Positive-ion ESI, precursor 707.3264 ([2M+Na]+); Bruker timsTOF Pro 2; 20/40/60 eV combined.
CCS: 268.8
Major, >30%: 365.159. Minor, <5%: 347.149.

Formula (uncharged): C18H22N4O3. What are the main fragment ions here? 365.159 C18H22N4NaO3+.
